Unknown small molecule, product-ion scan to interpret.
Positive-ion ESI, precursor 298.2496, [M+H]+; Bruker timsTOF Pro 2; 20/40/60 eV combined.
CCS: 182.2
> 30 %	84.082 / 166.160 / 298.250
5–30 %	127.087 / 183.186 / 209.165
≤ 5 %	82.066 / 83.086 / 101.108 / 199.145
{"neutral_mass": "297.2416", "formula": "C16H31N3O2", "rdbe": "3", "groups": "alcohol, tertiary amine, urea, piperidine", "smiles": "C1CCC(NC(=O)NC(CC)CO)CN1C1CCCCC1"}
